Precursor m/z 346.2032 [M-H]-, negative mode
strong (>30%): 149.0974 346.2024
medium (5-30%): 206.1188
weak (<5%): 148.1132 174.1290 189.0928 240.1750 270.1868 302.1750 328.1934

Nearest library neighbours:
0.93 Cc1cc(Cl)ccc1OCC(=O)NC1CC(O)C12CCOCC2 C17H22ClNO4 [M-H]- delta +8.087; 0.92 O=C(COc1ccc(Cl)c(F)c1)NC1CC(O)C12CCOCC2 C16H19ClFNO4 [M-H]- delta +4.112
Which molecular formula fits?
C20H29NO4
Does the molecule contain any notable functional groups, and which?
amide, alcohol, benzene ring
Annotation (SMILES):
Cc1ccc(C(C)C)c(OCC(=O)NC2CC(O)C23CCOCC3)c1
MS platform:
Bruker timsTOF Pro 2
Collision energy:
stepped 20/40/60 eV
Collision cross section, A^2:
187.0
